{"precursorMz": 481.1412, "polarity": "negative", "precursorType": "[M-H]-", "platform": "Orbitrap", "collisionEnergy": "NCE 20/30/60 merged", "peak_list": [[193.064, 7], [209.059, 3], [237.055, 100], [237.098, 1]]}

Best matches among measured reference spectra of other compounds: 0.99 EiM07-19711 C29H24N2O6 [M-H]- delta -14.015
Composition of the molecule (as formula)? C28H22N2O6
Main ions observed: 237.055 C15H9O3-, 193.064 C14H9O-
Resolved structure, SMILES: O=C(COc1ccc2c(-c3ccccc3)cc(=O)oc2c1)NC(Cc1c[nH]c2ccccc12)C(=O)O
